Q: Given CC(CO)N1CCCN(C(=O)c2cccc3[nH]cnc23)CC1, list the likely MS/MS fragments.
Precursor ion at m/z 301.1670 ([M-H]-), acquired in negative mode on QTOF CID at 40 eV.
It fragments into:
Big peaks [> 30 %]	117.0458	173.0601	186.0678	243.1261	269.1409	271.1565	301.1685
Mid-size peaks [5–30 %]	116.0376	130.0538	142.0414	160.0517	200.0830	228.1142	241.1092	275.1512	299.1517
Small peaks [≤ 5 %]	143.0610	188.0827	202.0986	255.1243
